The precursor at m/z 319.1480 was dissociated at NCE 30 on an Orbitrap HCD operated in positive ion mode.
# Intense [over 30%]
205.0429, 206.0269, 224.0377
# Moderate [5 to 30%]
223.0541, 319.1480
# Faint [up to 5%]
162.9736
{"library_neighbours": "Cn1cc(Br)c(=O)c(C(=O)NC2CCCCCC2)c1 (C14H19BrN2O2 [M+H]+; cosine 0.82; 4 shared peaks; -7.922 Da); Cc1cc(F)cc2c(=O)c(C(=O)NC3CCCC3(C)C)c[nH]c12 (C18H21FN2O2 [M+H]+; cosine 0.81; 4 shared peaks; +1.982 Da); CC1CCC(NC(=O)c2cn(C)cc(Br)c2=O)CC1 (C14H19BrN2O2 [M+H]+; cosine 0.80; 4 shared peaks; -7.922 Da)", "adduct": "[M+H]+", "neutral_mass": "318.1402", "formula": "C17H22N2O2S", "fragments": "223.0541 C10H11N2O2S+, 206.0269 C10H8NO2S+, 205.0429 C10H9N2OS+", "smiles": "Cc1sc2ccn(C)c(=O)c2c1C(=O)NC1CCCCCC1", "name": "N-CYCLOHEPTYL-2,5-DIMETHYL-4-OXO-4H,5H-THIENO[3,2-C]PYRIDINE-3-CARBOXAMIDE"}
